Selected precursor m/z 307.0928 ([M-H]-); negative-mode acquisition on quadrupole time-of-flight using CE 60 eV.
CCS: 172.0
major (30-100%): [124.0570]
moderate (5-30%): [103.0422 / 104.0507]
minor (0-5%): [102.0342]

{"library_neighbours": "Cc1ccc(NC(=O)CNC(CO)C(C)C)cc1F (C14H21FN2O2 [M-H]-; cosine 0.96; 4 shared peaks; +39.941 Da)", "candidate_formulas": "C15H17FN2O2S (+1.9 ppm), C15H20N2OS2 (-5.3 ppm), C12H19Cl2FN4 (+9.7 ppm); 53 CHNOPSFCl formulas within 10 ppm", "formula": "C15H17FN2O2S", "groups": "amide, thioether, benzene ring, aryl fluoride", "smiles": "Cc1cc(CSC(C)C(=O)Nc2ccc(C)c(F)c2)on1", "name": "N-(3-fluoro-4-methylphenyl)-2-{[(3-methyl-1,2-oxazol-5-yl)methyl]sulfanyl}propanamide"}
